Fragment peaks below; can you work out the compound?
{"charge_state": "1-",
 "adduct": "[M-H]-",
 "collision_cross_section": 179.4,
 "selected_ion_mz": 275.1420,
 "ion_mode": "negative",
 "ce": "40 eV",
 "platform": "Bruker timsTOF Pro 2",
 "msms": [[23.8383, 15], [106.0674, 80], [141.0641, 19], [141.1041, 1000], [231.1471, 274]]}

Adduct [M-H]- -> M = 275.1420 + 1.0073 = 276.1493 Da
formula_candidates=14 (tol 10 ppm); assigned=C15H20N2O3; error=+6.8 ppm; rdbe=7
Peak-by-peak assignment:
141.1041 C7H13N2O-, loss of C8H6O2
106.0674 C7H8N-, loss of C8H11NO3
Hit: 2-methyl-5-(1-methylpiperidine-2-amido)benzoic acid, C15H20N2O3, Cc1ccc(NC(=O)C2CCCCN2C)cc1C(=O)O
